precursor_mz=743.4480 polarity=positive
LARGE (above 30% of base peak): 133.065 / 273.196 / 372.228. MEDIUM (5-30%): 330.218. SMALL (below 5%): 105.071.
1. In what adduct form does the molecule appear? [2M+H]+
2. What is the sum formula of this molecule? C21H29N3O3
3. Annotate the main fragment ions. 372.228 C21H30N3O3+, 273.196 C17H25N2O+, 133.065 C9H9O+
4. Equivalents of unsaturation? 9
5. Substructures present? amide; benzene ring; piperidine
6. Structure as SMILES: CC(=O)NCC(=O)N1CCCC2CN(C(=O)c3cccc(C)c3C)CCC21
7. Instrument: Bruker timsTOF Pro 2
8. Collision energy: stepped 20/40/60 eV
9. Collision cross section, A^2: 277.6
